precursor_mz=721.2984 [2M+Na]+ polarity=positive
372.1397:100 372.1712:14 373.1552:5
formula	C19H19N5O2
instrument	Bruker timsTOF Pro 2
collision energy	40 eV
ccs	260.6
